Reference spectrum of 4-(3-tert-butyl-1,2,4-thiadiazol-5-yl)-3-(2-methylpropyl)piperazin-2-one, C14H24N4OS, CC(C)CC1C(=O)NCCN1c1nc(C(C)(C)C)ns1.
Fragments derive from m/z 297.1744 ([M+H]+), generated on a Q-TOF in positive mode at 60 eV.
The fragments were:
mass, relative abundance
84.081, 44.0
101.017, 84.1
116.053, 31.1
128.029, 57.8
143.052, 44.9
158.075, 100.0
197.049, 47.7
211.065, 32.8
Ion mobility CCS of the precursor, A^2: 173.8
